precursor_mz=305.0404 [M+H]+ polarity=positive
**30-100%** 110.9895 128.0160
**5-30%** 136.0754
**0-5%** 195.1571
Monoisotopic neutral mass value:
304.0340
Candidate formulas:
C7H15ClFN4O2PS (+1.8 ppm), C14H12N2O2S2 (-2.9 ppm), C9H15F2O5PS (-4.8 ppm); 37 CHNOPSFCl formulas within 5 ppm
So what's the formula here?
C14H12N2O2S2
Note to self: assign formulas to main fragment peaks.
136.0754 C8H10NO+; 128.0160 C5H6NOS+; 110.9895 C5H3OS+
Predicted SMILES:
c1cc(NC(=S)NC(=O)c2cccs2)cc(C(C)=O)c1
Name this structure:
N-[(3-acetylphenyl)carbamothioyl]thiophene-2-carboxamide
MS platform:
Orbitrap ID-X
CE:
NCE 20
